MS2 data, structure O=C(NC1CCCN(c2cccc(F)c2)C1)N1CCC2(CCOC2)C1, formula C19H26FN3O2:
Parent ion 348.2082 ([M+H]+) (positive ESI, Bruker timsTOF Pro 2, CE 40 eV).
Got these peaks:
n|mz|rel. int.
1|178.103|100
2|221.109|42
3|128.108|9
4|150.072|8
5|176.087|6
6|111.081|5
7|154.087|5
8|93.070|4
9|126.055|3
10|81.070|3
Collision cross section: 187.3
